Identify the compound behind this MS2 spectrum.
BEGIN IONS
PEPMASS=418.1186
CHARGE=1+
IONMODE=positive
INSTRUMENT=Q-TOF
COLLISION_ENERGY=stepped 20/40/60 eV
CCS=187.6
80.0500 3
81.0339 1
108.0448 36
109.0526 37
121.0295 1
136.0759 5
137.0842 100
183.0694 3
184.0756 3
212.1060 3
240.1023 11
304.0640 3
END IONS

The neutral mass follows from [M+H]+ as 418.1186 - 1.0073 = 417.1113 Da.
Of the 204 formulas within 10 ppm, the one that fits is C18H19N5O5S (+1.5 ppm, RDBE 12).
Fragments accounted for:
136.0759 C8H10NO+, loss of C10H10N4O4S
108.0448 C6H6NO+, loss of C12H14N4O4S
80.0500 C5H6N+, loss of C13H14N4O5S
Fragment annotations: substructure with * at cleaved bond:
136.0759 *Nc1ccc(OCC)cc1
108.0448 *Nc1ccc(O*)cc1
This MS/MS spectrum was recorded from CCOc1ccc(NS(=O)(=O)c2ccc(C(=O)NCc3n[nH]c(=O)[nH]3)cc2)cc1, which has the formula C18H19N5O5S.
